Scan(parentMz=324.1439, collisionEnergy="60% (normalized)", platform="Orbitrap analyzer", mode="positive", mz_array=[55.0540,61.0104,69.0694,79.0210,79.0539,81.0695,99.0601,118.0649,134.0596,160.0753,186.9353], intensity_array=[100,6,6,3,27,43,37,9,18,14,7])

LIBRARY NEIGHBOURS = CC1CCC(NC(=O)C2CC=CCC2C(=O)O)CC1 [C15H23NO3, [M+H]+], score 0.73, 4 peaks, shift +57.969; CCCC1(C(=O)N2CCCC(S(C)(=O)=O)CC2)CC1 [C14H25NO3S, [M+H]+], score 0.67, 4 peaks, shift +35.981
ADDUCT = [M+H]+
FORMULA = C14H23F2NO3S
PRECURSOR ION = C14H24F2NO3S+
RDBE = 3
SMILES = O=C(NS(=O)(=O)CC1CCCCC1)C1CCCC1C(F)F
